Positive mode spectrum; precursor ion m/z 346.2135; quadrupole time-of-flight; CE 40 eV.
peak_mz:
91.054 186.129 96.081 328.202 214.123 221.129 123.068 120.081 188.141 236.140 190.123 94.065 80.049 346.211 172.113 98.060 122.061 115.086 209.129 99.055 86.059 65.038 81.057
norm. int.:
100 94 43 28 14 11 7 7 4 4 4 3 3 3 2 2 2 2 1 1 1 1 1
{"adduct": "[M+H]+", "neutral_mass": "345.2052", "candidate_formulas": "C19H27N3O3 (+2.8 ppm), C12H24FN9O2 (+7.3 ppm), C19H30ClF2N (+7.9 ppm); 27 CHNOPSFCl formulas within 10 ppm", "formula": "C19H27N3O3", "precursor_ion": "C19H28N3O3+", "fragments": "328.202 C19H26N3O2+; 221.129 C12H17N2O2+; 214.123 C14H16NO+; 186.129 C13H16N+; 123.068 C7H9NO+; 120.081 C8H10N+; 96.081 C6H10N+; 91.054 C7H7+", "diagnostic_ions": "91.054 = benzyl/tropylium", "smiles": "O=C1CCN(C(=O)CC2(O)CCCN(Cc3ccccc3)C2)CCN1"}
